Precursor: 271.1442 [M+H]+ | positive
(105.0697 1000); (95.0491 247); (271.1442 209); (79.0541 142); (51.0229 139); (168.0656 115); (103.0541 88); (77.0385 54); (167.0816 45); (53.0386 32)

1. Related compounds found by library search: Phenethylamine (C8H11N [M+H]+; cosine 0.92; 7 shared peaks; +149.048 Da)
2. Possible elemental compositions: C7H20FN6O2P (-0.1 ppm), C16H18N2O2 (+0.4 ppm), C13H22ClF3 (+2.6 ppm), C13H19FN2O3 (-3.9 ppm); 10 CHNOPSFCl formulas within 5 ppm
3. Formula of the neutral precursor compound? C16H18N2O2
4. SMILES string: Cc1ccccc1CNC(=O)c1cn(C)c(C)cc1=O
5. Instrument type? Orbitrap ID-X, MSn scans merged into one pseudo-MS2
6. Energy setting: stepped or merged NCE 20/30/40/60
